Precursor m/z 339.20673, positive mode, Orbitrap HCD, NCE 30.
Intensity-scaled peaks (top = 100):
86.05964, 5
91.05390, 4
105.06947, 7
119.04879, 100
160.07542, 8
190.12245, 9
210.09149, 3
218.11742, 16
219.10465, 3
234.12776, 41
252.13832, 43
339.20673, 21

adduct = [M+H]+
formula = C21H26N2O2
smiles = CC(C)c1ccccc1NC(=O)c1ccc(CN2CCOCC2)cc1
